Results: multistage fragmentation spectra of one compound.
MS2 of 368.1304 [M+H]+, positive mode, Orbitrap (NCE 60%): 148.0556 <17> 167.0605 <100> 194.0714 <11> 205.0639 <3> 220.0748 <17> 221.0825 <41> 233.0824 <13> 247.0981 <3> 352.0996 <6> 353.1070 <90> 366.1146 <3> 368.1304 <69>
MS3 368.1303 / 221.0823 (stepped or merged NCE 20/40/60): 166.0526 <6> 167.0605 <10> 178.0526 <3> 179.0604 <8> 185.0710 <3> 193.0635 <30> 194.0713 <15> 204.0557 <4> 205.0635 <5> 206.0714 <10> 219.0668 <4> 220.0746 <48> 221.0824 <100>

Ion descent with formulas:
C22H15FN5+, minus C9H6FN gives C13H9N4+
1. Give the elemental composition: C22H14FN5
2. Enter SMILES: Cc1[nH]c2ccc(F)cc2c1-c1nc2c3cccnc3c3ncccc3c2[nH]1
